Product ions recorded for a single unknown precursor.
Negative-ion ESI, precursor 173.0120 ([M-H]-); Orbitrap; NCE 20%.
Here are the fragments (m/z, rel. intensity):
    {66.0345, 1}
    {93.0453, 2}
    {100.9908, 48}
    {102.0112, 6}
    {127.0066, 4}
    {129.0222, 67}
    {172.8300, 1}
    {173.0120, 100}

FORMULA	C6H7ClN2O2
SMILES	CC(C(=O)O)n1cc(Cl)cn1
